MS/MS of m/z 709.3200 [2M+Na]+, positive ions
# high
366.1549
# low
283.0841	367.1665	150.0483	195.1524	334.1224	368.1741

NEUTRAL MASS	343.1644
FORMULA	C17H21N5O3
NAME	N-[(1,3-dioxaindan-4-yl)methyl]-5-methyl-1-(piperidin-4-yl)-1H-1,2,3-triazole-4-carboxamide
SMILES	Cc1c(C(=O)NCc2cccc3c2OCO3)nnn1C1CCNCC1
INSTRUMENT	Bruker timsTOF Pro 2
COLLISION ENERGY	stepped 20/40/60 eV
CCS	273.2
